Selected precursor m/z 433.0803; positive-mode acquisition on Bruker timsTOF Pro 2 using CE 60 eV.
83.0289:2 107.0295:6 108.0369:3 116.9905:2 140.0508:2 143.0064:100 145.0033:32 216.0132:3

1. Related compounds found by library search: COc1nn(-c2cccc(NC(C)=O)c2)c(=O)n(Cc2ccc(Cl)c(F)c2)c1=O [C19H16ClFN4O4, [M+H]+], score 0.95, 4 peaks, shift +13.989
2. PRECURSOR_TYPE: [M+H]+
3. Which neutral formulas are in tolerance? C18H19ClF2N2O4S (+1.9 ppm), C15H23ClF2N2O4S2 (-5.9 ppm), C12H24ClF2O10P (-7.7 ppm), C25H17ClO5 (-7.9 ppm), C20H14F2N2O7 (-9.0 ppm); 329 CHNOPSFCl formulas within 10 ppm
4. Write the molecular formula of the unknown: C18H19ClF2N2O4S
5. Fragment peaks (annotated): 108.0369 C7H5F+, 107.0295 C7H4F+
6. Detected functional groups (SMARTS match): amide; methoxy; sulfonamide; benzene ring; aryl fluoride; aryl chloride
7. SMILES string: CNS(=O)(=O)c1cc(C(=O)N(CCOC)Cc2ccc(F)cc2Cl)ccc1F
